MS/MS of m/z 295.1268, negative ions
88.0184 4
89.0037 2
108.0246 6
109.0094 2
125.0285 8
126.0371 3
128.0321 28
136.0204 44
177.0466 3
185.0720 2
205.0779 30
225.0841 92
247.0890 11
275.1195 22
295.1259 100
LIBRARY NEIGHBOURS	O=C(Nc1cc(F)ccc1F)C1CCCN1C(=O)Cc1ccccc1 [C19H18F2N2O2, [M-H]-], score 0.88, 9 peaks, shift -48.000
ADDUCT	[M-H]-
FORMULA	C15H18F2N2O2
FRAGMENTS	225.0841 C11H11F2N2O-, 205.0779 C11H10FN2O-, 136.0204 C7H3FNO-
GROUPS	amide; benzene ring; pyrrolidine; aryl fluoride
SMILES	CC(C)C(=O)N1CCCC1C(=O)Nc1cc(F)ccc1F
NAME	N-(2,5-difluorophenyl)-1-(2-methylpropanoyl)pyrrolidine-2-carboxamide
INSTRUMENT	Bruker timsTOF Pro 2
COLLISION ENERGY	stepped 20/40/60 eV
CCS	167.6
